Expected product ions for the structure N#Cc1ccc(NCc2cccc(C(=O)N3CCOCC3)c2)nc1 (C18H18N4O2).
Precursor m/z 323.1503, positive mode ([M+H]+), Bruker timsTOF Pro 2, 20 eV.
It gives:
BIG PEAKS (> 30 %)	236.0823 [C14H10N3O+], 323.1505 [C18H19N4O2+]
MID-SIZE PEAKS (5–30 %)	119.0496 [C8H7O+], 204.1026 [C12H14NO2+]
